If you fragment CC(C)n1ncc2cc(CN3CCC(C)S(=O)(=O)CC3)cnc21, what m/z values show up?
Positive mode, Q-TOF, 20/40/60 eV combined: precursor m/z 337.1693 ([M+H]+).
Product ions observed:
78.0348/3,105.0453/7,132.0562/91,134.0718/5,174.1033/100,176.1192/3
